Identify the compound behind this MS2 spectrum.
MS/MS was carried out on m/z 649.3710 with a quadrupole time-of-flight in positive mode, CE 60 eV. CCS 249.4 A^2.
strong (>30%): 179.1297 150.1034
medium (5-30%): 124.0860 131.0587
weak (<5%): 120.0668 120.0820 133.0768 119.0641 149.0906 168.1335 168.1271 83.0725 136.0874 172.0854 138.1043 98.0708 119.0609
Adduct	[2M+H]+
Neutral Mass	324.1811
Precursor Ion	C32H41N16+
Fragments	179.1297 C9H15N4+; 150.1034 C8H12N3+; 124.0860 C6H10N3+
Formula	C16H20N8
Rdbe	11
Groups	secondary amine; benzene ring
Smiles	CCc1nc2n(n1)CC(NCc1nnnn1-c1ccccc1)CC2
